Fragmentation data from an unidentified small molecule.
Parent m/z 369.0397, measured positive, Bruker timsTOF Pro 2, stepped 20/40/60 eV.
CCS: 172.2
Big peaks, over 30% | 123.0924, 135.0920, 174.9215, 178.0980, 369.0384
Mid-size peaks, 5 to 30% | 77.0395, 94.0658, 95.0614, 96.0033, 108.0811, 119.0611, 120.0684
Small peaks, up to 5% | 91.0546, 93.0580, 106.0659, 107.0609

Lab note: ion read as [M+H]+, so M = 369.0397 - 1.0073 = 368.0324 Da.
Elemental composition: C14H17BrN4OS, +4.8 ppm, RDBE 8.
Working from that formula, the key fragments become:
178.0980 C9H12N3O+, loss of C5H6BrNS
174.9215 C5H4BrS+, loss of C9H14N4O
135.0920 C8H11N2+, loss of C6H7BrN2OS
123.0924 C7H11N2+, loss of C7H7BrN2OS
120.0684 C7H8N2+, loss of C7H10BrN2OS
119.0611 C7H7N2+, loss of C7H11BrN2OS
95.0614 C5H7N2+, loss of C9H11BrN2OS
Substructures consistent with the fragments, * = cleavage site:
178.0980 *C(=O)NCc1c(C2CC2)cnn1C
174.9215 *Cc1ccc(Br)s1
135.0920 *Cc1c(C2CC2)cnn1C
123.0924 *c1c(C2CC2)cnn1C
The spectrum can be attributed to 1-[(5-bromothiophen-2-yl)methyl]-3-[(4-cyclopropyl-1-methyl-1H-pyrazol-5-yl)methyl]urea, C14H17BrN4OS, Cn1ncc(C2CC2)c1CNC(=O)NCc1ccc(Br)s1.
Closely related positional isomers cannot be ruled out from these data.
